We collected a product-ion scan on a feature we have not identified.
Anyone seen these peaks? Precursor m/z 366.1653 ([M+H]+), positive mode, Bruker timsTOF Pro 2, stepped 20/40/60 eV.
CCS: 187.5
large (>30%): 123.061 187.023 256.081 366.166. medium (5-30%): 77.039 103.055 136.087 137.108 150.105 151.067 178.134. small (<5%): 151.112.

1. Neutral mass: 365.1573
2. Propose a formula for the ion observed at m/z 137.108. C8H13N2+
3. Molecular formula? C18H24FN3O2S
4. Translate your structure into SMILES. Cc1cc(S(=O)(=O)N2CCCC2c2c(C)nn(C)c2C)cc(C)c1F
